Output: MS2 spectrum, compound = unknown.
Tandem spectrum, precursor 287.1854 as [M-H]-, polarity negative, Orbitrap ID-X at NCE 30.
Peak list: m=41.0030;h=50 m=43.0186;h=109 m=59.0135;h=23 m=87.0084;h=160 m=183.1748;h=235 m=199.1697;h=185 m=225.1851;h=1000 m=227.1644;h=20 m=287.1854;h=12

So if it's [M-H]-, the molecule itself is 287.1854 + 1.0073 = 288.1927 Da.
Mass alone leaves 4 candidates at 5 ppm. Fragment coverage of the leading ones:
C16H29FOS +1.3 ppm, 22%
C9H21FN10 -2.7 ppm, 0%
C15H28O5 -3.5 ppm, 100%
C11H24F4N4 -3.6 ppm, 0%
The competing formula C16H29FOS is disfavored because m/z 225.1851, explained by C15H28O5 as C14H25O2-, is not a subformula ion of it.
Top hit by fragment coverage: C15H28O5 [-3.5 ppm, RDBE 2]
The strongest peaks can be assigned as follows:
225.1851 C14H25O2-, loss of CH2O3
199.1697 C12H23O2-, loss of C3H4O3
183.1748 C12H23O-, loss of C3H4O4
87.0084 C3H3O3-, loss of C12H24O2
43.0186 C2H3O-, loss of C13H24O4
41.0030 C2HO-, loss of C13H26O4
Give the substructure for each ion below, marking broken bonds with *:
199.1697 *C(CCCCCCCCCC)C(=O)O
87.0084 *C(O)CC(=O)O
This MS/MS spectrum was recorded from CCCCCCCCCCC(C(=O)O)C(O)CC(=O)O, which has the formula C15H28O5.
What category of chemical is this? Fatty Acyls / Fatty acids and conjugates
